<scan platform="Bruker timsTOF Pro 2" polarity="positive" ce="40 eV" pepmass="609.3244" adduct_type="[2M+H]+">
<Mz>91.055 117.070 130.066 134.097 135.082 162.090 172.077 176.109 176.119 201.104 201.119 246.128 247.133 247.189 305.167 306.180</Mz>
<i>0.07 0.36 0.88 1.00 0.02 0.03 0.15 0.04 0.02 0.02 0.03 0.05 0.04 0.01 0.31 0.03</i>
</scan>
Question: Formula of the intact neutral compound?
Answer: C20H20N2O
Question: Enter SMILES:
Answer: O=C(CCc1c[nH]c2ccccc12)NC1CC1c1ccccc1
Question: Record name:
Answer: 3-(1H-indol-3-yl)-N-(2-phenylcyclopropyl)propanamide
